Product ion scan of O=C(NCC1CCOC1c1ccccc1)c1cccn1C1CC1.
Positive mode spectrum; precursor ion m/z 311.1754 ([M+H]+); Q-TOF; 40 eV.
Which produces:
77.039;3.4 [C6H5+]
79.055;8.5 [C6H7+]
106.066;100.0 [C7H8N+]
128.063;3.7 [C10H8+]
134.061;70.2 [C8H8NO+]
